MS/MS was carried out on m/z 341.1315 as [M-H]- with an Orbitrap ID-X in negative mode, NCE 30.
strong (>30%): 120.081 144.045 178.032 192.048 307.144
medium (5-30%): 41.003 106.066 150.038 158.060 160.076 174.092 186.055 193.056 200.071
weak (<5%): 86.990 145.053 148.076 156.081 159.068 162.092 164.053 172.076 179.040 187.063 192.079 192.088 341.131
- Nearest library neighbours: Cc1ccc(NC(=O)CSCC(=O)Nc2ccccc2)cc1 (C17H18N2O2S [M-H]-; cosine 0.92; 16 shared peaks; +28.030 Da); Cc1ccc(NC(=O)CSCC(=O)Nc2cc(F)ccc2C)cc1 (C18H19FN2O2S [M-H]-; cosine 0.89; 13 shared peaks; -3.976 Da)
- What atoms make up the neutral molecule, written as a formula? C19H22N2O2S
- Name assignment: 2-{[2-(2-ethylanilino)-2-oxoethyl]sulfanyl}-N-(4-methylphenyl)acetamide
- Proposed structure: c1cc(NC(=O)CSCC(=O)Nc2ccccc2CC)ccc1C
